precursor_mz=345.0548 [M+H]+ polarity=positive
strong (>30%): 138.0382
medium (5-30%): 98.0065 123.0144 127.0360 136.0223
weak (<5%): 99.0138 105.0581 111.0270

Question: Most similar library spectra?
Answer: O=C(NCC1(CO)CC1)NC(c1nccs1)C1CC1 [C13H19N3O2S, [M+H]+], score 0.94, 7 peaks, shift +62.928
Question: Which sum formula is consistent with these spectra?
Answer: C14H14F2N2O2S2
Question: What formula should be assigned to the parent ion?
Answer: C14H15F2N2O2S2+
Question: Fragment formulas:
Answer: 98.0065 C4H4NS+
Question: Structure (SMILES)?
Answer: c1(F)cccc(F)c1CS(=O)(=O)NC(c1nccs1)C1CC1
Question: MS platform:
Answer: Bruker timsTOF Pro 2
Question: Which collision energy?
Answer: 20/40/60 eV combined
Question: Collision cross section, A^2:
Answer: 167.8
